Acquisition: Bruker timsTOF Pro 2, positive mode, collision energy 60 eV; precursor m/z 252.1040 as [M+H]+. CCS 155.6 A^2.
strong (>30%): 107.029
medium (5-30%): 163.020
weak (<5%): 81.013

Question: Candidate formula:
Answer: C13H14FNO3
Question: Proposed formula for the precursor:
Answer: C13H15FNO3+
Question: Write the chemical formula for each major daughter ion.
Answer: 163.020 C9H4FO2+; 107.029 C7H4F+
Question: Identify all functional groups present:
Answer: amide, alcohol, benzene ring, furan, aryl fluoride
Question: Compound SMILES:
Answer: CC(CO)CNC(=O)c1cc2cccc(F)c2o1
